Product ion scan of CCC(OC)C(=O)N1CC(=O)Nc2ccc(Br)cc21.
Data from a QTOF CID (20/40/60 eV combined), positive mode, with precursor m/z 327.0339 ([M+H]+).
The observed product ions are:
intense, 30-100%	73.0650 [C4H9O+]; 118.0537 [C7H6N2+]; 159.0919 [C10H11N2+]; 216.0900 [C12H12N2O2+]; 226.9821 [C8H8BrN2O+]
moderate, 5-30%	173.0713 [C10H9N2O+]; 187.0871 [C11H11N2O+]; 188.0955 [C11H12N2O+]; 196.9720 [C7H6BrN2+]; 224.9658 [C8H6BrN2O+]
CCS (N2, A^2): 161.7
